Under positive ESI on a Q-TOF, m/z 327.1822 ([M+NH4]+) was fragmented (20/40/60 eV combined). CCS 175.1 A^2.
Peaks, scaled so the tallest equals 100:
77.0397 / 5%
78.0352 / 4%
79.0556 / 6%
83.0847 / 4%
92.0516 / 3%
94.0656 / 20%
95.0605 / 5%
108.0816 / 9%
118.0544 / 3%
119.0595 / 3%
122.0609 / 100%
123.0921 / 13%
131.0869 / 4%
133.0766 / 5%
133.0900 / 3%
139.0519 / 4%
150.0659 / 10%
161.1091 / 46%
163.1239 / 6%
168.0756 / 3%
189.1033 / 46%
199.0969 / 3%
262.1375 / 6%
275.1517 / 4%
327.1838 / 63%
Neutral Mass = 309.1477
Precursor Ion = C18H23N4O2+
Fragments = 262.1375 C17H16N3+; 189.1033 C11H13N2O+; 161.1091 C10H13N2+; 123.0921 C7H11N2+; 122.0609 C7H8NO+; 108.0816 C7H10N+; 95.0605 C5H7N2+; 94.0656 C6H8N+
Diagnostic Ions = 77.0397 = phenyl
Formula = C18H19N3O2
Rdbe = 11
Groups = amide, tertiary amine, nitrile, benzene ring, piperazine, furan
Smiles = Cc1cc(C#N)ccc1C(=O)N1CCN(Cc2ccco2)CC1
